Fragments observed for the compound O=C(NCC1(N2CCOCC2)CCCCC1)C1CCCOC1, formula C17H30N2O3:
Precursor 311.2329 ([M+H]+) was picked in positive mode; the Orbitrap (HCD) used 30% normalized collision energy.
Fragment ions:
M/Z          intensity
85.065       6
88.076       38
95.086       17
98.097       11
112.112      29
113.060      12
126.103      5
130.086      50
131.071      5
152.082      34
158.097      10
160.112      3
168.081      13
186.092      4
224.165      100
311.233      18
